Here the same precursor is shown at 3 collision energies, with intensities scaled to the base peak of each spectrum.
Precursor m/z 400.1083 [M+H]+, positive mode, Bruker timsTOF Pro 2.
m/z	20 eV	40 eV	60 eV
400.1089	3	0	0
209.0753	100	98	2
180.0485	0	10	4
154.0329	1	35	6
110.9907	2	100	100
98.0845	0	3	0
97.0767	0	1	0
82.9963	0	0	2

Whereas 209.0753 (C10H13N2OS+) is the most intense fragment under gentle conditions, 110.9907 (C5H3OS+) prevails under harsh ones.
Question: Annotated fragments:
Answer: 209.0753 C10H13N2OS+, 154.0329 C7H8NOS+, 110.9907 C5H3OS+
Question: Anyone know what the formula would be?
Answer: C18H17N5O4S
Question: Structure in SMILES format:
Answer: O=C(c1cccs1)N1CCN(Cc2nnc(-c3ccc([N+](=O)[O-])cc3)o2)CC1
